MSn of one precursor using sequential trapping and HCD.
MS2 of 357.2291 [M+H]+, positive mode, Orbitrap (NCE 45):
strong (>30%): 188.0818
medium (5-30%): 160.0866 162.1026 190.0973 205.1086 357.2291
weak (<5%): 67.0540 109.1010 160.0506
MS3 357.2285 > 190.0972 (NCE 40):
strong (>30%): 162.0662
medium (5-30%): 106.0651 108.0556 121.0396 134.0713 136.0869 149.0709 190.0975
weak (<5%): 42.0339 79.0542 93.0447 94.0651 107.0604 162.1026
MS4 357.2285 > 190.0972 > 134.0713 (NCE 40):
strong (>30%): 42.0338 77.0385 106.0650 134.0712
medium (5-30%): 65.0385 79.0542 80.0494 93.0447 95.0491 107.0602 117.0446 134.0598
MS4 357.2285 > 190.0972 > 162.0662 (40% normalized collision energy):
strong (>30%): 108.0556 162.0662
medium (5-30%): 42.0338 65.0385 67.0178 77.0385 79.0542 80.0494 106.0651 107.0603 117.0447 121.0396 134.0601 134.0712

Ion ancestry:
C20H29N4O2+ -(C10H17NO)-> C10H12N3O+ -(C3H4O)-> C7H8N3+
C20H29N4O2+ -(C10H17NO)-> C10H12N3O+ -(C2H4)-> C8H8N3O+
{"formula": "C20H28N4O2", "smiles": "CCn1ncc2cc(C(=O)NC3CCC4(CCOCC4)CC3)c(C)nc21"}
